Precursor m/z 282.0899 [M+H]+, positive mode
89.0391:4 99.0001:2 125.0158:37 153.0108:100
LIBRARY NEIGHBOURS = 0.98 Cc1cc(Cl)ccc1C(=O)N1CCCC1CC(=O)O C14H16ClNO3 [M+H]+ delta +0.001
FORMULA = C14H16ClNO3
FRAGMENTS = 153.0108 C8H6ClO+; 125.0158 C7H6Cl+; 89.0391 C7H5+
DIAGNOSTIC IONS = 125.0158 = chlorobenzyl
RDBE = 7
GROUPS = carboxylic acid, amide, benzene ring, aryl chloride
SMILES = Cc1ccc(C(=O)N(CCC(=O)O)C2CC2)c(Cl)c1
NAME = 3-[1-(2-chloro-4-methylphenyl)-N-cyclopropylformamido]propanoic acid
INSTRUMENT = Bruker timsTOF Pro 2
COLLISION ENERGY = 40 eV
CCS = 158.5
